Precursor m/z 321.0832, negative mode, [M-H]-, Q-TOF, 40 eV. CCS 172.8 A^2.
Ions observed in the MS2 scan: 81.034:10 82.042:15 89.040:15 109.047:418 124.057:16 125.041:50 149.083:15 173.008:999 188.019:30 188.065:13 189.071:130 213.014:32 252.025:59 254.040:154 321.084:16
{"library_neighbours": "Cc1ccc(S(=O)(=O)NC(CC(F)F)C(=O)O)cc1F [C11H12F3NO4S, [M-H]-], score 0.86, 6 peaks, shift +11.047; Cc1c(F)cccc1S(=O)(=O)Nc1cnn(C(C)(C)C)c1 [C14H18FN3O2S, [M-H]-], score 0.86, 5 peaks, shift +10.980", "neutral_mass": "322.0900", "formula": "C14H15FN4O2S", "smiles": "Cc1cc(F)cc(S(=O)(=O)Nc2ccn(CCCC#N)n2)c1"}
